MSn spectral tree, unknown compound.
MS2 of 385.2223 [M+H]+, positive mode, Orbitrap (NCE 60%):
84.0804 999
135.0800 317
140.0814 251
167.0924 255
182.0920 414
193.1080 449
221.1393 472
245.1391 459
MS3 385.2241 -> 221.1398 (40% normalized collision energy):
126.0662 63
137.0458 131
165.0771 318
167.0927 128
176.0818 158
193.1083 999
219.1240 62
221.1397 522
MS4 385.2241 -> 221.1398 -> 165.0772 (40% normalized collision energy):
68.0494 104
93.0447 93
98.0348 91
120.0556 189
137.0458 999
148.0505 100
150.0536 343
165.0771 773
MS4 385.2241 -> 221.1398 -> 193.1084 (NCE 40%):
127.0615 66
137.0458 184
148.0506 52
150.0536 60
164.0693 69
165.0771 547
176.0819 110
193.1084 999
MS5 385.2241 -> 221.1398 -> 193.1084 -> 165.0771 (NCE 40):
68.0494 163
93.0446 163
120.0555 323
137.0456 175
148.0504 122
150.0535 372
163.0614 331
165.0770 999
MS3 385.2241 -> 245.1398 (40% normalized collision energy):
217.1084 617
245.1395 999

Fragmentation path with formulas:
C21H29N4O3+ -(C10H12O2)-> C11H17N4O+ -(C4H8)-> C7H9N4O+
C21H29N4O3+ -(C10H12O2)-> C11H17N4O+ -(C2H4)-> C9H13N4O+ -(C2H4)-> C7H9N4O+
C21H29N4O3+ -(C8H12O2)-> C13H17N4O+
Formula: C21H28N4O3
Smiles: CCc1ccc(OCC(=O)Nc2cnn(CC)c(=O)c2N2CCCCC2)cc1
Name: N-[1-ETHYL-6-OXO-5-(PIPERIDIN-1-YL)-1,6-DIHYDROPYRIDAZIN-4-YL]-2-(4-ETHYLPHENOXY)ACETAMIDE
